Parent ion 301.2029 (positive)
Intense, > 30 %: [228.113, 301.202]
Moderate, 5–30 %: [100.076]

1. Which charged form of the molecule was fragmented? [M+H]+
2. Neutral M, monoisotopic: 300.1950
3. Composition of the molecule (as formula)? C17H24N4O
4. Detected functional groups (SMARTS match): urea, benzene ring, piperidine, imidazole
5. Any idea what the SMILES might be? CC(C)N(C)C(=O)N1CCC(c2nc3ccccc3[nH]2)CC1
6. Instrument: Bruker timsTOF Pro 2
7. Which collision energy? 20 eV
8. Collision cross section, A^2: 172.3
